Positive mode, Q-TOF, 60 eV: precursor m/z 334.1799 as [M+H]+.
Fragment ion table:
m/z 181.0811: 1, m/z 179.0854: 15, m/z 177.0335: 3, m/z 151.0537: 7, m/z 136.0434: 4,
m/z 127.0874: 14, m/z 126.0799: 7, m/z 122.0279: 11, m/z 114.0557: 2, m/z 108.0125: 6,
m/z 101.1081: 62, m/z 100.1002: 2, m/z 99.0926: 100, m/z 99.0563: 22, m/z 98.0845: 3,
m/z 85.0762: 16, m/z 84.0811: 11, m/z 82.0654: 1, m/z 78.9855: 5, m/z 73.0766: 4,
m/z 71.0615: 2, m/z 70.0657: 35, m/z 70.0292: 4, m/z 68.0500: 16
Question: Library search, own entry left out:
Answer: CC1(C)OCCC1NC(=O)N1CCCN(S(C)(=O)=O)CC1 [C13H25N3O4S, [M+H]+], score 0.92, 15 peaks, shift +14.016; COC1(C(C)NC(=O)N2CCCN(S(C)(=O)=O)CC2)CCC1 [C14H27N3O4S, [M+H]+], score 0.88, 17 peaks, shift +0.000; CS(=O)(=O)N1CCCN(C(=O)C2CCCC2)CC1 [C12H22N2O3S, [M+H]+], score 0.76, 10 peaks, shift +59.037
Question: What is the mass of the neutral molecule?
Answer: 333.1722
Question: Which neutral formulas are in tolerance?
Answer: C14H27N3O4S (+1.2 ppm), C14H25ClFN5O (-1.6 ppm), C11H26ClF2N5O2 (-5.1 ppm), C20H22F3N (+6.6 ppm), C14H24FN3O5 (+7.9 ppm); 32 CHNOPSFCl formulas within 10 ppm
Question: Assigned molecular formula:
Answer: C14H27N3O4S
Question: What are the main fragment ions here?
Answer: 127.0874 C6H11N2O+; 122.0279 C3H8NO2S+; 101.1081 C5H13N2+; 99.0926 C5H11N2+; 99.0563 C4H7N2O+; 85.0762 C4H9N2+; 70.0657 C4H8N+; 68.0500 C4H6N+
Question: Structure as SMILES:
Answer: CC(C)OC1CC(NC(=O)N2CCCN(S(C)(=O)=O)CC2)C1
